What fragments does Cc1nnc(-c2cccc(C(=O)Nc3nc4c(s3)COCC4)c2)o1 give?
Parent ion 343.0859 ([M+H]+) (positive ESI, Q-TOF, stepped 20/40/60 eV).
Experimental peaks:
77.040:23[C6H5+] 90.034:338[C6H4N+] 102.047:36 103.055:41 118.029:212[C7H4NO+] 130.039:27 139.033:145[C6H7N2S+] 159.056:256[C9H7N2O+] 187.051:999[C10H7N2O2+] 313.076:176[C15H13N4O2S+] 325.076:139[C16H13N4O2S+] 343.086:347[C16H15N4O3S+]
